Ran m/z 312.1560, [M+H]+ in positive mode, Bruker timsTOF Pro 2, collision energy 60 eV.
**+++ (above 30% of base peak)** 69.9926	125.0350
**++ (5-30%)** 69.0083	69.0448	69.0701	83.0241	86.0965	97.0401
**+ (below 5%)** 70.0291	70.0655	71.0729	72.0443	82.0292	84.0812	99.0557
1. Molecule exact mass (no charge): 311.1481
2. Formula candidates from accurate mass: C15H25N3S2 (-0.9 ppm), C14H21N3O5 (+1.9 ppm), C12H26NO6P (-3.4 ppm), C14H22ClN5O (-8.2 ppm); 28 CHNOPSFCl formulas within 10 ppm
3. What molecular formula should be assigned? C14H21N3O5
4. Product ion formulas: 125.0350 C5H5N2O2+, 86.0965 C5H12N+, 83.0241 C3H3N2O+, 69.9926 C2NO2+, 69.0448 C3H5N2+
5. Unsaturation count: 6
6. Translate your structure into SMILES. CCOC(=O)C(C)(NC(=O)C(=O)Nc1cc(C)on1)C(C)C
